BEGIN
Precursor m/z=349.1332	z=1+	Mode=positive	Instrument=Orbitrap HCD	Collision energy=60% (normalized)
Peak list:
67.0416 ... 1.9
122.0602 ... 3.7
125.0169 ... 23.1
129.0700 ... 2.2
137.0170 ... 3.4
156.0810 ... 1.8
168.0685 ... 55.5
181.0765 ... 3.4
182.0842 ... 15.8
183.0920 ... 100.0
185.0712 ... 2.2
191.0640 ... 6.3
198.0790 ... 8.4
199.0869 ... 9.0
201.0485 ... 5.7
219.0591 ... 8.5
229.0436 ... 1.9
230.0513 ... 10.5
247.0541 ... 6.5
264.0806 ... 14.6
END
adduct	[M+H]+
formula	C16H20N4O3S
groups	aniline nitrogen, sulfonamide, urea, benzene ring, pyridine
name	Torasemide
smiles	Cc1cccc(Nc2ccncc2S(=O)(=O)NC(=O)NC(C)C)c1
